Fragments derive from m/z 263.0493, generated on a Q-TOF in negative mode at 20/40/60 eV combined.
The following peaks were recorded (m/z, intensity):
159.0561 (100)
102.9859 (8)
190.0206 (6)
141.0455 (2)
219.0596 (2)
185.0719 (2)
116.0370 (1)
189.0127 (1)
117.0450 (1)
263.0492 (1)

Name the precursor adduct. [M-H]-
Predicted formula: C12H12N2O3S
Identify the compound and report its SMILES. CC(SCc1nc2ccccc2c(=O)[nH]1)C(=O)O
